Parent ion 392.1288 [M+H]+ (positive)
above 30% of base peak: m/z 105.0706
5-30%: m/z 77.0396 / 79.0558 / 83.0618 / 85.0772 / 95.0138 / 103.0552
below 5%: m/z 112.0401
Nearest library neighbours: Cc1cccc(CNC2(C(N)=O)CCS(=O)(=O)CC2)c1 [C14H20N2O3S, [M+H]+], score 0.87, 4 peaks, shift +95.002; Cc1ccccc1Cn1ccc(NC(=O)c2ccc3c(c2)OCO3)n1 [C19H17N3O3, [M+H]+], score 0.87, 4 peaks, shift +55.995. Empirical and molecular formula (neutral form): C18H21N3O5S. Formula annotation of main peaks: 105.0706 C8H9+, 103.0552 C8H7+, 95.0138 C5H3O2+, 79.0558 C6H7+, 77.0396 C6H5+. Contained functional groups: amide; sulfonamide; benzene ring; piperazine; furan. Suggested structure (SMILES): Cc1ccc(CC(=O)N2CCN(S(=O)(=O)c3ccc(C(N)=O)o3)CC2)cc1. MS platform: Bruker timsTOF Pro 2. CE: 60 eV.
